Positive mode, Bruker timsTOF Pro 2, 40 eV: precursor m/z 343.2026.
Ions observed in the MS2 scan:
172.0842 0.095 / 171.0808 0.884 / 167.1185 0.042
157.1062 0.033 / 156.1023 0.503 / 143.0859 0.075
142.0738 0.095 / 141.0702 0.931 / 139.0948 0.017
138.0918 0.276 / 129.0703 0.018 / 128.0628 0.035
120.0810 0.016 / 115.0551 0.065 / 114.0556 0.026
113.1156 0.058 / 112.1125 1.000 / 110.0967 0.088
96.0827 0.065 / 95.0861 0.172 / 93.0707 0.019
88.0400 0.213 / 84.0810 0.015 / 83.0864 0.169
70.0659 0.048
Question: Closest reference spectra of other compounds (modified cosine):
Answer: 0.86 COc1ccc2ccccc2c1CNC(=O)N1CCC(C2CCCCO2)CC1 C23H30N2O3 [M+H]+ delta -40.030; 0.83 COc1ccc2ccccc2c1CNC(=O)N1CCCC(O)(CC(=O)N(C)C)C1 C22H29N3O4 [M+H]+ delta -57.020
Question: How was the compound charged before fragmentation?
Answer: [M+H]+
Question: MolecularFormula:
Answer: C20H26N2O3
Question: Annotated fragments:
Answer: 171.0808 C12H11O+; 156.1023 C8H14NO2+; 141.0702 C11H9+; 138.0918 C8H12NO+; 112.1125 C7H14N+
Question: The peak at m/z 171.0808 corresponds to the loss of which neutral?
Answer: C8H16N2O2
Question: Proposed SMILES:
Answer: COc1ccc2ccccc2c1CNC(=O)N1CCCC(C)(O)CC1
